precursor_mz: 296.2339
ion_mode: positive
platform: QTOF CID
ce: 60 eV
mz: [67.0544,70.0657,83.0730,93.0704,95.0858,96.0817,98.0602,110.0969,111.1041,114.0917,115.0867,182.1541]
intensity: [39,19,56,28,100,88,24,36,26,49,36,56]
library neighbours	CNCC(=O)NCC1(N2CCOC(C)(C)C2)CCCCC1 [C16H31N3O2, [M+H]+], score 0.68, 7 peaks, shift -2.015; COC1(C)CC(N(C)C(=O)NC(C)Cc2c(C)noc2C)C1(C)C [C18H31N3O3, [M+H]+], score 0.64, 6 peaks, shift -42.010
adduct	[M+H]+
formula	C16H29N3O2
fragments	182.1541 C11H20NO+; 114.0917 C6H12NO+; 96.0817 C6H10N+; 95.0858 C7H11+; 83.0730 C5H9N+
groups	lactam; secondary amine; tertiary amine; morpholine
smiles	C(C)(NC1CCN(C)C1=O)C1(N2CCOCC2)CCCC1
